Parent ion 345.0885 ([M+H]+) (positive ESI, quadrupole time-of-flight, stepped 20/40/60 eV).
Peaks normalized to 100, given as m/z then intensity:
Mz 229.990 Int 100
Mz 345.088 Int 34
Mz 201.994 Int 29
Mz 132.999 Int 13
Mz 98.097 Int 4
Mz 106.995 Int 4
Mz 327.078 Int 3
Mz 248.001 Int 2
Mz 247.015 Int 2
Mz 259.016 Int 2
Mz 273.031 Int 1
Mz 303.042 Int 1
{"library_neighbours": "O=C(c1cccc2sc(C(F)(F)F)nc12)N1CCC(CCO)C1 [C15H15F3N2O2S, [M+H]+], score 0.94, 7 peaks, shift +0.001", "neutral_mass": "344.0806", "candidate_formulas": "C15H15F3N2O2S (+1.7 ppm), C14H17ClF4O3 (+2.9 ppm), C12H22ClO7P (+6.0 ppm), C12H17Cl2F3N4 (+8.7 ppm), C20H15ClF2O (+9.5 ppm); 109 CHNOPSFCl formulas within 10 ppm", "formula": "C15H15F3N2O2S", "groups": "amide, alcohol, benzene ring, piperidine, thiazole, trifluoromethyl", "smiles": "CC1CC(O)CCN1C(=O)c1cccc2sc(C(F)(F)F)nc12", "name": "(2S,4S)-2-methyl-1-[2-(trifluoromethyl)-1,3-benzothiazole-4-carbonyl]piperidin-4-ol"}
